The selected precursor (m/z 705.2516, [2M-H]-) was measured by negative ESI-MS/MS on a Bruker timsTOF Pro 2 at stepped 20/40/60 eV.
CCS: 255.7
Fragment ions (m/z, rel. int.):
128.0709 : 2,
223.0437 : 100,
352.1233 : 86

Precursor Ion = C34H45N2O10S2-
Formula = C17H23NO5S
Smiles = C1CCCN(C(=O)CS(=O)(=O)CCCc2ccccc2)C1C(=O)O
Name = 1-[2-(3-phenylpropanesulfonyl)acetyl]piperidine-2-carboxylic acid
